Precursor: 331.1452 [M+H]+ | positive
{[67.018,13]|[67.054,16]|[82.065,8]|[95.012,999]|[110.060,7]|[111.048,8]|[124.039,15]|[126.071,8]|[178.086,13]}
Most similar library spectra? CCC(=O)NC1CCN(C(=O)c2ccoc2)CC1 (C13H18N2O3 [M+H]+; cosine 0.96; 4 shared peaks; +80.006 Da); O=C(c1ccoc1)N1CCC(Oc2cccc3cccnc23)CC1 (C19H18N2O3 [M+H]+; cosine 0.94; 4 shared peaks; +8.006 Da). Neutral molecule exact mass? 330.1380. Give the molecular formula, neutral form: C18H19FN2O3. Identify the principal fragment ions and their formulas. 95.012 C5H3O2+. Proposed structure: CN(C(=O)C1CCN(C(=O)c2ccoc2)CC1)c1ccccc1F. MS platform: Orbitrap ID-X. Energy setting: NCE 60.
